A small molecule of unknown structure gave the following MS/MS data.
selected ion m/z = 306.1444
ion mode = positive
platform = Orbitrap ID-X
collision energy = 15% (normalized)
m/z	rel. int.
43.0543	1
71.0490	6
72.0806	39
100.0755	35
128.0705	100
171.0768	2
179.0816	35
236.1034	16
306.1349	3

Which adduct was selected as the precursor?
[M+H]+
Exact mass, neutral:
305.1376
Product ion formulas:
236.1034 C11H14N3O3+, 179.0816 C9H11N2O2+, 100.0755 C5H10NO+, 72.0806 C4H10N+, 71.0490 C4H7O+
Going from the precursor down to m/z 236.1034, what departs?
C4H6O
MolecularFormula:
C15H19N3O4
Anyone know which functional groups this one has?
amide; methoxy; benzene ring
Putative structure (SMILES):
COc1ccc(-c2noc(CNC(=O)C(C)C)n2)cc1OC
